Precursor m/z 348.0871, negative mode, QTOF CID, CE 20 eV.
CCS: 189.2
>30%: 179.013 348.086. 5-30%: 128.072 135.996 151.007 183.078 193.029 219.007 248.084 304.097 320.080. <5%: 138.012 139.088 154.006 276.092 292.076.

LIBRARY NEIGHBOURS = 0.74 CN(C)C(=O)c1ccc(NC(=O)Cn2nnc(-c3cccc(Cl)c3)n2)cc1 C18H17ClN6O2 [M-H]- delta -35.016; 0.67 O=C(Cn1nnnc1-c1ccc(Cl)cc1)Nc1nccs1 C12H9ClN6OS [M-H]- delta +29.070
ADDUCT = [M-H]-
CANDIDATE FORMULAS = C15H16ClN5O3 (+0.6 ppm), C9H18ClF2N5O5 (-5.9 ppm), C8H21ClFN7OS2 (+6.4 ppm), C9H21Cl2N5O5 (+6.9 ppm), C10H13F6N5O2 (-8.5 ppm); 95 CHNOPSFCl formulas within 10 ppm
FORMULA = C15H16ClN5O3
RDBE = 10
SMILES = O=C(O)C1CCCN(C(=O)Cn2nnc(-c3ccc(Cl)cc3)n2)C1
